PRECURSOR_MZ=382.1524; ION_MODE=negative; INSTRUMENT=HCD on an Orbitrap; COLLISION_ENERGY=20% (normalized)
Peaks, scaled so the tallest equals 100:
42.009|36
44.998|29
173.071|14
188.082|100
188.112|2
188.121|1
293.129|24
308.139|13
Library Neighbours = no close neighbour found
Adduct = [M+HCOO]-
Candidate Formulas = C18H19N5O2 (+1.0 ppm), C12H25Cl2N7 (-1.9 ppm), C13H20ClN9 (+3.5 ppm); 19 CHNOPSFCl formulas within 5 ppm
Formula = C18H19N5O2
Groups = amide, phenol, benzene ring
Smiles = Cc1ccc(C(=O)NCCc2ccc(O)cc2)c(-n2cnnn2)c1C
Name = EiM08-39695
